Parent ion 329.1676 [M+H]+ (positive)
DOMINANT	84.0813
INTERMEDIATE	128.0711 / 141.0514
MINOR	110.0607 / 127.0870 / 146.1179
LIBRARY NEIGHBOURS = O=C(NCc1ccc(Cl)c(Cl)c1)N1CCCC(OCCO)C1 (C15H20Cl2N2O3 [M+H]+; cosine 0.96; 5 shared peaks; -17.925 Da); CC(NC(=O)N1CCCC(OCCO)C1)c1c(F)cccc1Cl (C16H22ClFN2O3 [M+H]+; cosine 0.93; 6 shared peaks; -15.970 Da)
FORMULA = C16H22F2N2O3
PRECURSOR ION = C16H23F2N2O3+
GROUPS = alcohol, urea, benzene ring, piperidine, aryl fluoride
SMILES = CC(NC(=O)N1CCCC(OCCO)C1)c1cccc(F)c1F
INSTRUMENT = Bruker timsTOF Pro 2
COLLISION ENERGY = 40 eV
CCS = 170.1
